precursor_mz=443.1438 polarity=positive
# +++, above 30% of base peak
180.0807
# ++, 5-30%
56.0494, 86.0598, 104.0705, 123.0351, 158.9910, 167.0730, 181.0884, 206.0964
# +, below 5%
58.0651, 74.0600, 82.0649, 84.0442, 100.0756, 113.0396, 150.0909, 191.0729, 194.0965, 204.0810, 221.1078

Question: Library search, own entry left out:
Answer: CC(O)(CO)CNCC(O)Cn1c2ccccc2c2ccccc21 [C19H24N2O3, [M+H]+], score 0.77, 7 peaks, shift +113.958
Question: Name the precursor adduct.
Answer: [M+H]+
Question: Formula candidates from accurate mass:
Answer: C23H23FN2O4S (+0.6 ppm), C10H22F4N8O5S (-1.1 ppm), C11H23F5N8OS2 (+2.0 ppm); 137 CHNOPSFCl formulas within 5 ppm
Question: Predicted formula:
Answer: C23H23FN2O4S
Question: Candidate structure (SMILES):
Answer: N(CCO)(CC(O)Cn1c2ccccc2c2ccccc21)S(=O)(=O)c1ccc(F)cc1
Question: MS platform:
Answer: Orbitrap ID-X
Question: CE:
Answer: NCE 60
